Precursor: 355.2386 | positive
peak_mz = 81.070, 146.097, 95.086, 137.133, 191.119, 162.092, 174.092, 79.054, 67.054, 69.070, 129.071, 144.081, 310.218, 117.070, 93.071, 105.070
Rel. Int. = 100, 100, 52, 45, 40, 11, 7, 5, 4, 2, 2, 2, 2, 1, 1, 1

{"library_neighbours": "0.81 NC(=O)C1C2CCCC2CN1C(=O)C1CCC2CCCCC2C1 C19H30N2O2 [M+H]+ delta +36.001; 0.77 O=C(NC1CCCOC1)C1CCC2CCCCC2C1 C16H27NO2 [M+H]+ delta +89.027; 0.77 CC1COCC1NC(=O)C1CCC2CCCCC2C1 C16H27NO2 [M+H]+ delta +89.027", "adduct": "[M+H]+", "formula": "C22H30N2O2", "precursor_ion": "C22H31N2O2+", "smiles": "NC(=O)C1(c2ccccc2)CCN(C(=O)C2CCCC3CCCCC32)C1", "instrument": "Bruker timsTOF Pro 2", "collision_energy": "40 eV", "ccs": "189.3"}
